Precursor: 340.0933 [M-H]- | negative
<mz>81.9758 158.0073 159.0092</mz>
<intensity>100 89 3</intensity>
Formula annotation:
C18H16FN3OS
For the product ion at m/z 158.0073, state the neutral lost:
C9H11FN2O
Annotated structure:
Cc1ccc(C(=O)NCc2nc(-c3ccccc3F)cs2)c(C)n1
Instrument:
Bruker timsTOF Pro 2
Which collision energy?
60 eV
CCS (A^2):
187.3
